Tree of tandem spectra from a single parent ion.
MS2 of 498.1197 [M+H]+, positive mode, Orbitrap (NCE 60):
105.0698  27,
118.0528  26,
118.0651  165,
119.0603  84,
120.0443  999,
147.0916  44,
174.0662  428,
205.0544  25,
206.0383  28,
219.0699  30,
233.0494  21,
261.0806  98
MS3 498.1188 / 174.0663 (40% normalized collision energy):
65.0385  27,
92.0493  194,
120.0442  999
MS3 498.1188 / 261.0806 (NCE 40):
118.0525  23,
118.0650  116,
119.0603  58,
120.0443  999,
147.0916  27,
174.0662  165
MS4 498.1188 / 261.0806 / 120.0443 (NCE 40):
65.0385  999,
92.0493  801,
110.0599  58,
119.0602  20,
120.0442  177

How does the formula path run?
C22H24N7OS3+, minus C10H11N3S2 gives C12H13N4OS+
formula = C22H23N7OS3
smiles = CCn1c(SCC(=O)Nc2nnc(SCc3cccc(C)c3)s2)nnc1-c1ccc(N)cc1
